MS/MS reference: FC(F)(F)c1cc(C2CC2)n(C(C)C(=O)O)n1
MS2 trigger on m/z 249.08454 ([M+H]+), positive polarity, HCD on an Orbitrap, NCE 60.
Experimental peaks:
101.01938 (33) 109.04446 (25) 115.05394 (19) 127.03498 (29) 143.04121 (23)(C6H5F2N2+) 149.03179 (27)(C5H4F3N2+) 155.04126 (19)(C7H5F2N2+) 167.04223 (51)(C5H6F3N2O+) 168.04912 (31)(C8H6F2N2+) 175.04767 (27)(C7H6F3N2+) 183.07269 (100)(C9H9F2N2+) 193.05814 (19)(C7H8F3N2O+)
